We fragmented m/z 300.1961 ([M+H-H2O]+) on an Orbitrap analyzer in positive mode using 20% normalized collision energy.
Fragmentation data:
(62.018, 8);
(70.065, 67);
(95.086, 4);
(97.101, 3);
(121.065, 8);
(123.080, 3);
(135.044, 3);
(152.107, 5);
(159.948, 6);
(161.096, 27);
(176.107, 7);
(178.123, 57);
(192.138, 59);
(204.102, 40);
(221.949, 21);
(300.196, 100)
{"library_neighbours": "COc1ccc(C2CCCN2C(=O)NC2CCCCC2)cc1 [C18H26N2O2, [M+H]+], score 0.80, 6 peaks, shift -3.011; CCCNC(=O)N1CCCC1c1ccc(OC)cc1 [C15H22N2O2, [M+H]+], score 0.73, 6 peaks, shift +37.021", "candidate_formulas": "C19H27NO3 (+0.9 ppm), C12H27N7OS (-1.2 ppm), C17H29F2NS (+1.6 ppm), C16H28FNO4 (-2.7 ppm); 7 CHNOPSFCl formulas within 5 ppm", "formula": "C19H27NO3", "fragments": "204.102 C12H14NO2+; 192.138 C12H18NO+; 178.123 C11H16NO+; 176.107 C11H14NO+; 161.096 C11H13O+; 152.107 C9H14NO+; 121.065 C8H9O+; 70.065 C4H8N+", "smiles": "COc1ccccc1C1CCCN1C(=O)CC1(O)CCCCC1"}
